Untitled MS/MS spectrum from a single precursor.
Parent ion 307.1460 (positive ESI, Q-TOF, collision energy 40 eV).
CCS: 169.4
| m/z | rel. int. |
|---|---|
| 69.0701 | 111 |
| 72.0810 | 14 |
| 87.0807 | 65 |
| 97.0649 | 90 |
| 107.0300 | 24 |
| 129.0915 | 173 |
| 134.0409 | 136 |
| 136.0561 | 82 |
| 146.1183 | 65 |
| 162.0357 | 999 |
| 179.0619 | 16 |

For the [M+H]+ case the neutral comes to 307.1460 - 1.0073 = 306.1387 Da.
10 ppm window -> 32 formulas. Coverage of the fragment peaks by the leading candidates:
C8H21ClF2N6O2 +1.5 ppm, 64%
C7H21F2N6O3P +2.1 ppm, 93%
C16H19FN2O3 +2.5 ppm, 100%
C19H18N2O2 +6.2 ppm, 86%
C11H22N4O4S +8.3 ppm, 99%
C16H19FN2O3 explains the most fragment signal, so it is taken as the formula (+2.5 ppm, 8 rings plus double bonds).
Fragment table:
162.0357 C9H5FNO+, loss of C7H15NO2
134.0409 C8H5FN+, loss of C8H15NO3
129.0915 C7H13O2+, loss of C9H7FN2O
97.0649 C6H9O+, loss of C10H11FN2O2
69.0701 C5H9+, loss of C11H11FN2O3
Here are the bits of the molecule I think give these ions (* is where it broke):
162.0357 *C(=O)c1c[nH]c2cc(F)ccc12
134.0409 *c1c[nH]c2cc(F)ccc12
129.0915 *C(C)(CC)CC(=O)OC
97.0649 *C(=O)CC(*)(C)CC
So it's O(C)C(=O)CC(C)(CC)NC(=O)c1c[nH]c2cc(F)ccc12, which fits C16H19FN2O3.
